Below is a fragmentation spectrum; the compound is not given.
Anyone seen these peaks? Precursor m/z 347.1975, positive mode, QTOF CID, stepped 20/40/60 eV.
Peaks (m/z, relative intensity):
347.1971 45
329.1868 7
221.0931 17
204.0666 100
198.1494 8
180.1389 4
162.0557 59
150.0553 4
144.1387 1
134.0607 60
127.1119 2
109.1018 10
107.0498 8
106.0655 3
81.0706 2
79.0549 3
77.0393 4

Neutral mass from [M+H]+: 347.1975 - 1.0073 = 346.1902 Da.
For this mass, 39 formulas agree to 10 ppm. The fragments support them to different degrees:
C12H26N8O2S +0.8 ppm, 80%
C10H28FN6O4P +2.5 ppm, 68%
C19H26N2O4 +2.8 ppm, 100%
C17H28F2N2OS +3.4 ppm, 76%
Highest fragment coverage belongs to C19H26N2O4, which deviates by +2.8 ppm and has RDBE 8.
Identify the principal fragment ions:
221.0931 C11H13N2O3+, loss of C8H14O
204.0666 C11H10NO3+, loss of C8H17NO
198.1494 C11H20NO2+, loss of C8H7NO2
162.0557 C9H8NO2+, loss of C10H19NO2
134.0607 C8H8NO+, loss of C11H19NO3
109.1018 C8H13+, loss of C11H14N2O4
107.0498 C7H7O+, loss of C12H20N2O3
Fragment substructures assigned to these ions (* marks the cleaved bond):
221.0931 *NC(=O)CCN1C(=O)COc2ccccc21
204.0666 *C(=O)CCN1C(=O)COc2ccccc21
198.1494 *CCC(=O)NC1CCOC(C(C)C)C1
162.0557 *CN1C(=O)COc2ccccc21
Compound: CC(C)C1CC(NC(=O)CCN2C(=O)COc3ccccc32)CCO1; Formula: C19H26N2O4
